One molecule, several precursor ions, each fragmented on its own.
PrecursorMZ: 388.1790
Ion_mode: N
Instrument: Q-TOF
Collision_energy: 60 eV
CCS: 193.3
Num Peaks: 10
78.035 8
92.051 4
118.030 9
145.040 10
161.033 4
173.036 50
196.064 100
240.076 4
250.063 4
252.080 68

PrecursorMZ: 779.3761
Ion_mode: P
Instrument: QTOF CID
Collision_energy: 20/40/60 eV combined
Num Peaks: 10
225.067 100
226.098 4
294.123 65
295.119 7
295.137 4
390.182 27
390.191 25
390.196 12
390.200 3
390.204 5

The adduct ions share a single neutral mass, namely 389.1863 from 388.1790 as [M-H]-; 389.1844 from 779.3761 as [2M+H]+.
Write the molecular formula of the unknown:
C22H23N5O2
Which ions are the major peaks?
from the [M-H]- precursor, 252.080 C14H10N3O2-, 173.036 C9H5N2O2-, 118.030 C7H4NO-, 92.051 C6H6N-, 78.035 C5H4N-
Can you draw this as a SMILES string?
C(=O)(c1cccc(NC(=O)c2cccnc2)c1)N1CCCC1c1c(C)n[nH]c1C
